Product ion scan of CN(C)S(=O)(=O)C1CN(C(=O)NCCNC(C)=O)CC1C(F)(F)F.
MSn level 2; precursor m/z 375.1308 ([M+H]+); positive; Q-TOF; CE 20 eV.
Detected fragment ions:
| mz | I(rel) |
| :--- | :--- |
| 87.0562 | 0.11 |
| 129.0666 | 0.06 |
| 202.0152 | 0.03 |
| 247.0730 | 1.00 |
| 375.1319 | 0.05 |
CCS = 177.1
